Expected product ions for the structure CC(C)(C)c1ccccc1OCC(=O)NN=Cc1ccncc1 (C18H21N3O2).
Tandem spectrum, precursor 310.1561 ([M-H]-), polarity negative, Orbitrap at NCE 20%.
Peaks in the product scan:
| Peak m/z | norm. int. (%) | ion |
| ---: | ---: | ---: |
| 149.0963 | 75 | C10H13O- |
| 160.0508 | 4 | C8H6N3O- |
| 206.1176 | 12 | C12H16NO2- |
| 252.1496 | 7 | C16H18N3- |
| 310.1550 | 100 | C18H20N3O2- |
